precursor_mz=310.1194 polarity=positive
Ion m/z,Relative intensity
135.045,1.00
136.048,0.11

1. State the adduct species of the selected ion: [M+H]+
2. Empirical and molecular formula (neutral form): C17H15N3O3
3. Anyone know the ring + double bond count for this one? 12
4. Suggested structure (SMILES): N#Cc1cccc(CNC(=O)NCc2ccc3c(c2)OCO3)c1
5. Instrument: Bruker timsTOF Pro 2
6. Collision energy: 20 eV
7. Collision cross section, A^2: 172.0
